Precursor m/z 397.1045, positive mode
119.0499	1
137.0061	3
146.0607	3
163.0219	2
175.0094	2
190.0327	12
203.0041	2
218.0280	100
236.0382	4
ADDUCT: [M+H]+
FORMULA: C21H20N2O2S2
FRAGMENTS: 218.0280 C11H8NO2S+; 190.0327 C10H8NOS+
SMILES: COc1ccccc1-c1nc(C(=O)N2CC(C)CSc3ccccc32)cs1
NAME: 5-[2-(2-methoxyphenyl)-1,3-thiazole-4-carbonyl]-3-methyl-2,3,4,5-tetrahydro-1,5-benzothiazepine
INSTRUMENT: Bruker timsTOF Pro 2
COLLISION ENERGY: 40 eV
CCS: 191.6
